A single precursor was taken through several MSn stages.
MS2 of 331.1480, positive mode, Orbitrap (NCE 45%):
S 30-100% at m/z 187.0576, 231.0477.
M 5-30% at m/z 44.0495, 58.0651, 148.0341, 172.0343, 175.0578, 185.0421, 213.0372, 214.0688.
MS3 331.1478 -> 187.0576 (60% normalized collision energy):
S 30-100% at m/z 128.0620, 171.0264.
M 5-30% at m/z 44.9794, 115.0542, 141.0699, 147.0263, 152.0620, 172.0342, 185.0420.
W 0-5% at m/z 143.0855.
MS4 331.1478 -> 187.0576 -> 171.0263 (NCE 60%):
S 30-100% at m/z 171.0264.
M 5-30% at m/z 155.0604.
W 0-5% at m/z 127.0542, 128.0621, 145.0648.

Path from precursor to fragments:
C18H23N2O2S+ -(C6H12N2O2)-> C12H11S+ -(CH4)-> C11H7S+
{"adduct": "[M+H]+", "formula": "C18H22N2O2S", "smiles": "CCOC(=O)C(C#N)(CCN(C)C)c1csc2ccc(C)cc12"}
